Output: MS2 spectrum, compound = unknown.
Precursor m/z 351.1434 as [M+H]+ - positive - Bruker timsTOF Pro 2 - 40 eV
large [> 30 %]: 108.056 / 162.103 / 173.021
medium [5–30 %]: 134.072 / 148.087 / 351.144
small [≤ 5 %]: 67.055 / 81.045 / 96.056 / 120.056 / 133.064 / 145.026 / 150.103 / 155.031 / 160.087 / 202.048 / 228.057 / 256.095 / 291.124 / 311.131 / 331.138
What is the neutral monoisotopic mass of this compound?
350.1354
Which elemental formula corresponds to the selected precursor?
C17H18F3N4O+
Main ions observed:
331.138 C17H17F2N4O+, 173.021 C8H4F3O+, 162.103 C9H12N3+, 148.087 C8H10N3+, 108.056 C5H6N3+
Annotate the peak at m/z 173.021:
C8H4F3O+
List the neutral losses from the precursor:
FH (hydrogen fluoride) to 331.138
What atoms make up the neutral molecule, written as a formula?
C17H17F3N4O
Count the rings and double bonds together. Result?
10
What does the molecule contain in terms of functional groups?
amide; aniline nitrogen; benzene ring; pyrrolidine; aryl fluoride
Please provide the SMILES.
c1cc(C(=O)NCC2CCCN2c2cccnn2)c(F)c(C(F)F)c1
